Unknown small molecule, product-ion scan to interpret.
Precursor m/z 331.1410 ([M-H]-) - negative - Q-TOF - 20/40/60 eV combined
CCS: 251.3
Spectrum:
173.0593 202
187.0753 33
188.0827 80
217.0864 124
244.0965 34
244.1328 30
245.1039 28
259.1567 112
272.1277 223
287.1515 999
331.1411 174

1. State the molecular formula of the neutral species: C16H20N4O4
2. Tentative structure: CCC(C(=O)O)N(C)C(=O)c1cc(C2CC2)nc2c1c(=O)[nH]n2C
